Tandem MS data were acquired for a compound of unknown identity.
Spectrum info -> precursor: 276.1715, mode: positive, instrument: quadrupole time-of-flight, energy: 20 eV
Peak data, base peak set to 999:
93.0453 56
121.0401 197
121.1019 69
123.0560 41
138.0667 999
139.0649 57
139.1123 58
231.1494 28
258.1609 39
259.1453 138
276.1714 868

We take [M+H]+, so the intact neutral weighs 276.1715 - 1.0073 = 275.1642 Da.
Within 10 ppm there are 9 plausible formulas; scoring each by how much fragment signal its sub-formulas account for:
C12H22FN3O3 -1.1 ppm, 22%
C13H26NO3P -2.9 ppm, 16%
C15H21N3O2 +3.1 ppm, 97%
C10H22ClN7 +6.2 ppm, 86%
C8H18FN9O +8.7 ppm, 81%
In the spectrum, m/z 258.1609 is attributed to C15H20N3O+ from C15H21N3O2, which C10H22ClN7 cannot reproduce.
Given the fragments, C15H21N3O2 is the most plausible formula (+3.1 ppm; RDBE 7).
Main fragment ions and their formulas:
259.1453 C15H19N2O2+, loss of ammonia (H3N)
258.1609 C15H20N3O+, loss of water (H2O)
139.1123 C9H15O+, loss of C6H7N3O
138.0667 C6H8N3O+, loss of C9H14O
123.0560 C6H7N2O+, loss of C9H15NO
121.1019 C9H13+, loss of C6H9N3O2
121.0401 C6H5N2O+, loss of C9H17NO
93.0453 C5H5N2+, loss of C10H17NO2
Substructure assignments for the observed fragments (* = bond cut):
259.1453 *C(=O)c1cccc(NC(=O)CCC2CCCCC2)n1
139.1123 *C(=O)CCC1CCCCC1
138.0667 *Nc1cccc(C(N)=O)n1
123.0560 *c1cccc(C(N)=O)n1
Assigned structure NC(=O)c1cccc(NC(=O)CCC2CCCCC2)n1; molecular formula C15H21N3O2.
